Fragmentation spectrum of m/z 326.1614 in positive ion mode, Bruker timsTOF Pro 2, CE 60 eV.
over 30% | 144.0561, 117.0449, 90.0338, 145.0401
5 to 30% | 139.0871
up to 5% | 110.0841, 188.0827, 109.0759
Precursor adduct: [M+H]+
Q: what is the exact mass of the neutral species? 325.1539
What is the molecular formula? C17H19N5O2
Product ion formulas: 145.0401 C8H5N2O+; 144.0561 C8H6N3+; 139.0871 C7H11N2O+; 117.0449 C7H5N2+; 90.0338 C6H4N+
Compound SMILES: Cc1n[nH]c(C)c1C1COCCN1C(=O)c1cccc2cn[nH]c12
